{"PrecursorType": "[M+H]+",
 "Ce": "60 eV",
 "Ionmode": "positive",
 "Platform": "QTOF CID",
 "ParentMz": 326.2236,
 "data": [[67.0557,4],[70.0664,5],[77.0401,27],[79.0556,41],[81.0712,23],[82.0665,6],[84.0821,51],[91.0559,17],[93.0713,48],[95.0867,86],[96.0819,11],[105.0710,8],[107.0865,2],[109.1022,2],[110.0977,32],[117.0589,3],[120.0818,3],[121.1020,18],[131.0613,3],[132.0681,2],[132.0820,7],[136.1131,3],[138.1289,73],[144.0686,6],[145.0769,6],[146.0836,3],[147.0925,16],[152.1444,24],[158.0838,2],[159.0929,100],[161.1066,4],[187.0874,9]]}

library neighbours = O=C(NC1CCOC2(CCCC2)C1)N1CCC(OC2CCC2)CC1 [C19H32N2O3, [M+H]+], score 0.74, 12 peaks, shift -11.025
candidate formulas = C20H27N3O (+2.8 ppm), C10H25F2N9O (+4.0 ppm), C12H31N5O3S (+4.8 ppm), C15H33FNO3P (-5.8 ppm), C17H31N3OS (-7.6 ppm); 15 CHNOPSFCl formulas within 10 ppm
formula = C20H27N3O
smiles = Cc1cc2ncn(CC(=O)N3CCCC4CCCCC43)c2cc1C
